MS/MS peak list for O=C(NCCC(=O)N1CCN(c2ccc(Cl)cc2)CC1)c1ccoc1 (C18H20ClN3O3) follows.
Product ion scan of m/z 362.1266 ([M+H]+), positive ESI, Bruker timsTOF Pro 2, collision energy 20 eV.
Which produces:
95.013 / 59
124.040 / 119
166.051 / 1000
197.085 / 848
251.095 / 105
362.127 / 313
